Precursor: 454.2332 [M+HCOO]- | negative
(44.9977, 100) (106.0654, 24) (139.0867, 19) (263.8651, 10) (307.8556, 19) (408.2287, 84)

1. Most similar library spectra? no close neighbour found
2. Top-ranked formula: C24H31N3O3
3. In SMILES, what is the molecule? COc1ccc(CCNC(=O)C2CCN(CC(=O)Nc3ccc(C)cc3)CC2)cc1
4. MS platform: Orbitrap ID-X
5. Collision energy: stepped or merged NCE 15/20/60
